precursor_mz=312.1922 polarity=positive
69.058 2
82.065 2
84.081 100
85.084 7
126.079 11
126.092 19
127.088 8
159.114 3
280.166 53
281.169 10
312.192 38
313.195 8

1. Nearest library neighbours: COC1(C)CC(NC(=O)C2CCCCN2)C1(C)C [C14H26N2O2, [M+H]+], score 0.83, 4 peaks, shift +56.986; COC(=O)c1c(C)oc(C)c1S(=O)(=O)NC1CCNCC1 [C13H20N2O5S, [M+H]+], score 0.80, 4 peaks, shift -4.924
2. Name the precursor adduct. [M+H]+
3. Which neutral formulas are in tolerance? C15H25N3O4 (+1.3 ppm), C14H30ClNO4 (-4.5 ppm), C16H26FN3S (+5.7 ppm), C14H28F2NO2P (+7.6 ppm), C15H26ClN5 (-8.8 ppm); 20 CHNOPSFCl formulas within 10 ppm
4. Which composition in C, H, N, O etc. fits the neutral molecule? C15H25N3O4
5. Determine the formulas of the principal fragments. 280.166 C14H22N3O3+, 127.088 C6H11N2O+, 126.092 C7H12NO+, 126.079 C6H10N2O+, 84.081 C5H10N+
6. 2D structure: O(C)CCN1CCN(C(=O)C2(C)CCN(C(C)=O)C2)CC1=O
7. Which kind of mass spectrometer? Bruker timsTOF Pro 2
8. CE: stepped 20/40/60 eV
9. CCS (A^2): 162.6
